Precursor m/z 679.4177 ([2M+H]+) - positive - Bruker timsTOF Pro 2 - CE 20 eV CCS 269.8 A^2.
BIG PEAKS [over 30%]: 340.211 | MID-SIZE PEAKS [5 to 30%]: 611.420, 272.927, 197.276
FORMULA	C19H25N5O
PRECURSOR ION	C38H51N10O2+
FRAGMENTS	340.211 C19H26N5O+
